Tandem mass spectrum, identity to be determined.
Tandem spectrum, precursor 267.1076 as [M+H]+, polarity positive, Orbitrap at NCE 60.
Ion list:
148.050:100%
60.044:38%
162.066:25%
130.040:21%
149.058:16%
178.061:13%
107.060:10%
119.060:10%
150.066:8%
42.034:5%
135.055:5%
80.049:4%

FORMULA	C11H14N4O4
NAME	Forodesine
SMILES	O=c1nc[nH]c2c(C3NC(CO)C(O)C3O)c[nH]c12
